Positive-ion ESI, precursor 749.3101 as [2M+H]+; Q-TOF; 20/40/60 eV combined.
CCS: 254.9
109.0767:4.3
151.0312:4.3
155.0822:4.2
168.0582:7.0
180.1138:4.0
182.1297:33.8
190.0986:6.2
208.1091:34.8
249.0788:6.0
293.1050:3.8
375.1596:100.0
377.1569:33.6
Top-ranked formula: C19H23ClN4O2. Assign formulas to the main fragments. 249.0788 C13H14ClN2O+; 182.1297 C9H16N3O+; 168.0582 C9H11ClN+. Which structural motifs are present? urea, benzene ring, morpholine, pyrazole, aryl chloride. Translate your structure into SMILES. Cn1cc(C2(C)CN(C(=O)NC3CC3c3ccc(Cl)cc3)CCO2)cn1.
